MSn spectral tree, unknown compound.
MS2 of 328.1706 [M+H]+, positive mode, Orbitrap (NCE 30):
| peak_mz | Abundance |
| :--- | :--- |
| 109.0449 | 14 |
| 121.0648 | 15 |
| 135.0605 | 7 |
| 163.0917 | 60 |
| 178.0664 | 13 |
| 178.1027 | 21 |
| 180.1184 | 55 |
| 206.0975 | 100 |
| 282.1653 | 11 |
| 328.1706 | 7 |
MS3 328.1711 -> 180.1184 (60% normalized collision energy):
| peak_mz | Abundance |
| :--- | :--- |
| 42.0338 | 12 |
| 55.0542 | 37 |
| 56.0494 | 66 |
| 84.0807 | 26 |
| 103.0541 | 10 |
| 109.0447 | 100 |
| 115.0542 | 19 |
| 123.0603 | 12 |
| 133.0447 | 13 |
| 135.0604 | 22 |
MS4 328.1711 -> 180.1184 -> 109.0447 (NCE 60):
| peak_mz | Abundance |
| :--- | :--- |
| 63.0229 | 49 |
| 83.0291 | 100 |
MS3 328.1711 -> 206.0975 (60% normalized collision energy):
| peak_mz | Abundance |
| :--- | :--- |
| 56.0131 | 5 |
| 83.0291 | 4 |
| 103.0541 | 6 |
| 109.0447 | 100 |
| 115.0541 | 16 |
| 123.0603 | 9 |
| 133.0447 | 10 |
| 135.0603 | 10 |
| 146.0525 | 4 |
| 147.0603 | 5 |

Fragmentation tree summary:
C20H23FNO2+ -(C9H8O2)-> C11H15FN+ -(C4H9N)-> C7H6F+
C20H23FNO2+ -(C8H10O)-> C12H13FNO+
FORMULA	C20H22FNO2
SMILES	O=C(C(O)Cc1ccccc1)N1CCC(c2ccc(F)cc2)CC1
NAME	(2S)-1-[4-(4-fluorophenyl)piperidin-1-yl]-2-hydroxy-3-phenylpropan-1-one
